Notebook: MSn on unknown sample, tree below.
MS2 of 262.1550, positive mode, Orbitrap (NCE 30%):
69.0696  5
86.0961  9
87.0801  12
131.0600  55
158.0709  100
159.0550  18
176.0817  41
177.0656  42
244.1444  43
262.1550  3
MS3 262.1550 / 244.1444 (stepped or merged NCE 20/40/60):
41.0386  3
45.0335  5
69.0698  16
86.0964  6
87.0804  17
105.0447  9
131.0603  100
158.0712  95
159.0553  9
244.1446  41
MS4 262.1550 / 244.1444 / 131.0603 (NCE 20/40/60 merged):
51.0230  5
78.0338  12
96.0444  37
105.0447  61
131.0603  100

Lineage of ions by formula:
C14H20N3O2+, minus H2O gives C14H18N3O+, minus C6H11NO gives C8H7N2+
adduct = [M+H]+
formula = C14H19N3O2
smiles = CC(O)C(C)(C)NC(=O)Cc1cn2ccccc2n1
